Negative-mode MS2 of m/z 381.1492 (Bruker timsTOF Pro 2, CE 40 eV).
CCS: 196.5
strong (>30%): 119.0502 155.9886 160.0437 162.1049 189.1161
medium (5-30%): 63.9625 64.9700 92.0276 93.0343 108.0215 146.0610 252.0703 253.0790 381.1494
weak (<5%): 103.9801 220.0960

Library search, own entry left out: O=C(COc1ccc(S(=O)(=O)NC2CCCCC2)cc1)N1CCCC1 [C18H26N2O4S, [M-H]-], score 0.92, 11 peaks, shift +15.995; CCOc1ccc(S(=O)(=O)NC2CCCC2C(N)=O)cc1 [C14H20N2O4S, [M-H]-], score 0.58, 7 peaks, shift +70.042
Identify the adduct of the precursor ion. [M-H]-
Neutral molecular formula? C18H26N2O5S
Main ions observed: 189.1161 C12H15NO-, 155.9886 C6H4O3S-, 119.0502 C8H7O-
Calculate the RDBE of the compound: 7
Give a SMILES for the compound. O=C(COc1ccc(S(=O)(=O)NC2CCCCC2)cc1)N1CCOCC1
